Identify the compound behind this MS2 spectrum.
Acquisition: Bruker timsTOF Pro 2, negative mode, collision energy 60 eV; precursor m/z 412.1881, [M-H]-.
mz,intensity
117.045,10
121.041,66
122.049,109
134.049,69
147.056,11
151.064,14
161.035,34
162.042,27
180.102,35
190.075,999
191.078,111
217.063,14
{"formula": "C22H27N3O5", "smiles": "CCCc1c(C(=O)Nc2ccc(OC)c(N3CCCC3=O)c2)[nH]c(C)c1C(=O)OC", "name": "methyl 5-{[4-methoxy-3-(2-oxopyrrolidin-1-yl)phenyl]carbamoyl}-2-methyl-4-propyl-1H-pyrrole-3-carboxylate"}
